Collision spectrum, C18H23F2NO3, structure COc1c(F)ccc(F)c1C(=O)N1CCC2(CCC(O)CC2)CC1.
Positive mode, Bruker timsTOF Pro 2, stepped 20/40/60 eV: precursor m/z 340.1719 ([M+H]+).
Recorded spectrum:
strong (>30%): 171.0265 [C8H5F2O2+] 340.1731 [C18H24F2NO3+]
medium (5-30%): 156.0026 [C7H2F2O2+] 128.0076 [C6H2F2O+]
CCS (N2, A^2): 177.6
